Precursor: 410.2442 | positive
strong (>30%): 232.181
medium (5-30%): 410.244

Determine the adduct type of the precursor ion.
[M+H]+
Molecular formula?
C24H31N3O3
Which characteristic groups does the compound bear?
amide, phenol, tertiary amine, benzene ring, piperazine
Structure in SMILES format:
CC(C)c1cc(C(=O)N2Cc3ccc(CN4CCN(C)CC4)cc3C2)c(O)cc1O
Which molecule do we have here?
Onalespib
Instrument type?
Orbitrap ID-X
Energy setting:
NCE 20%
